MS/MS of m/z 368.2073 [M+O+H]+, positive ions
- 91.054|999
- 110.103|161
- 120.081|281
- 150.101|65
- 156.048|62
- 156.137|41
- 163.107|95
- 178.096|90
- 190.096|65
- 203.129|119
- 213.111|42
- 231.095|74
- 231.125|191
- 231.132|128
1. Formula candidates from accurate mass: C20H25N5O (-2.3 ppm), C12H26FN7O4 (+5.9 ppm), C14H27F2N5O3 (-8.8 ppm); 23 CHNOPSFCl formulas within 10 ppm
2. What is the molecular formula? C20H25N5O
3. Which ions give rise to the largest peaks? 231.125 C12H15N4O+, 203.129 C11H15N4+, 120.081 C8H10N+, 91.054 C7H7+
4. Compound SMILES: Cc1cc(NC(=O)C2CN(Cc3ccccc3)CC2C)nn1CCC#N
5. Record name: (3S,4S)-1-benzyl-N-[1-(2-cyanoethyl)-5-methyl-1H-pyrazol-3-yl]-4-methylpyrrolidine-3-carboxamide
6. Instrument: Bruker timsTOF Pro 2
7. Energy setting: 40 eV
8. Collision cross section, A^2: 195.8
